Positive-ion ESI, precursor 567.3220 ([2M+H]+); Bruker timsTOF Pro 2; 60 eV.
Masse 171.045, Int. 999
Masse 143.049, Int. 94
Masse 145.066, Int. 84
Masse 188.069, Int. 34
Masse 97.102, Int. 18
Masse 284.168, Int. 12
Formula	C18H21NO2
Fragments	171.045 C11H7O2+, 145.066 C10H9O+, 143.049 C10H7O+
Smiles	c1(O)ccc2c(C(=O)NCC(C)(C)C3CC3)cccc2c1
